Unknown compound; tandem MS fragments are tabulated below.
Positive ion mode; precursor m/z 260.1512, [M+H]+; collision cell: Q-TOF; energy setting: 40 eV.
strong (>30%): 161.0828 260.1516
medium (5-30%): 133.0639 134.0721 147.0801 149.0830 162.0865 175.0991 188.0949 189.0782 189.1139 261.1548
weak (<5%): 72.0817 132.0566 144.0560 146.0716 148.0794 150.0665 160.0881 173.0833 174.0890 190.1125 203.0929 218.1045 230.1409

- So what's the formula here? C13H17N5O
- Name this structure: 1,6-dimethyl-4-{1-methyl-1H-pyrazolo[3,4-b]pyridin-4-yl}piperazin-2-one
- Identify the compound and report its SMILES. CC1CN(c2ccnc3c2cnn3C)CC(=O)N1C
